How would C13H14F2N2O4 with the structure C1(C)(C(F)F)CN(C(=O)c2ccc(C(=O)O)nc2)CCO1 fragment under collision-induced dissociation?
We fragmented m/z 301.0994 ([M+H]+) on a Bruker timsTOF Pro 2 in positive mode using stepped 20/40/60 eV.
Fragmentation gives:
178.0680:100[C7H10F2NO2+] 255.0941:58[C12H13F2N2O2+] 301.0999:58[C13H15F2N2O4+] 283.0888:50[C13H13F2N2O3+] 70.0290:20[C3H4NO+] 74.0038:9 158.0617:6[C7H9FNO2+] 273.1038:3[C12H15F2N2O3+] 78.0341:3[C5H4N+] 91.0368:2[C4H5F2+]
